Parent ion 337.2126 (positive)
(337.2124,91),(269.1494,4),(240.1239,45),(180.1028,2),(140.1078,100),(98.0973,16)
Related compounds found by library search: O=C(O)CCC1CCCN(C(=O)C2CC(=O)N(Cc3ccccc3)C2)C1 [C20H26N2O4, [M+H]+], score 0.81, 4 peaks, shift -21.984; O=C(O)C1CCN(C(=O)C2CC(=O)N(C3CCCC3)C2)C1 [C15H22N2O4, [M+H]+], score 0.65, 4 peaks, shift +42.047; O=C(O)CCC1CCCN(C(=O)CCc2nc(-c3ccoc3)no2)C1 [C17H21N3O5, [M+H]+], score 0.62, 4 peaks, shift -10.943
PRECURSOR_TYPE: [M+H]+
Elemental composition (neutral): C18H28N2O4
Peak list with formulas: 269.1494 C13H21N2O4+, 240.1239 C12H18NO4+, 140.1078 C8H14NO+, 98.0973 C6H12N+
Enter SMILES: O=C(O)CCC1CCCCN1C(=O)C1CC(=O)N(C2CCCC2)C1
Name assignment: 3-[1-(1-cyclopentyl-5-oxopyrrolidine-3-carbonyl)piperidin-2-yl]propanoic acid
MS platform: Bruker timsTOF Pro 2
Energy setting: 20 eV
Collision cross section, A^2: 177.0
